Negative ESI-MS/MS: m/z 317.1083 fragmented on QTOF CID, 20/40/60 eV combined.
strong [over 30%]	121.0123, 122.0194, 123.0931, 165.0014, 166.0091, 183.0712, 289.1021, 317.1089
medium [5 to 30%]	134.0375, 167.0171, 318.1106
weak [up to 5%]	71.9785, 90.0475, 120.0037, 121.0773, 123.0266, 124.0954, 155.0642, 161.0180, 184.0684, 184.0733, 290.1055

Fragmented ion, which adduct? [M-H]-. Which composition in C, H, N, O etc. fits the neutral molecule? C15H18N4O2S. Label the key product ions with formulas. 183.0712 C7H11N4S-; 167.0171 C8H7O2S-; 165.0014 C8H5O2S-; 122.0194 C7H6S-; 121.0123 C7H5S-. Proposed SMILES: O=C(O)c1ccc(CSc2nnnn2C2CCCCC2)cc1. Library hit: 4-{[(1-cyclohexyl-1H-1,2,3,4-tetrazol-5-yl)sulfanyl]methyl}benzoic acid.
